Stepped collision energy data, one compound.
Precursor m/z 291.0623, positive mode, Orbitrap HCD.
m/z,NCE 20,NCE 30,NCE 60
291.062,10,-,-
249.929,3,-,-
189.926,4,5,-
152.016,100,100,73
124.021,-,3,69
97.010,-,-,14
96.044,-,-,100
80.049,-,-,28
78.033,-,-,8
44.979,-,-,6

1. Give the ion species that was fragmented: [M+H-H2O]+
2. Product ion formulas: 152.016 C7H6NOS+, 124.021 C6H6NS+, 97.010 C5H5S+, 80.049 C5H6N+
3. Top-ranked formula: C14H16N2O2S2
4. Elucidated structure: CSc1ncccc1C(=O)NCC(C)(O)c1cccs1
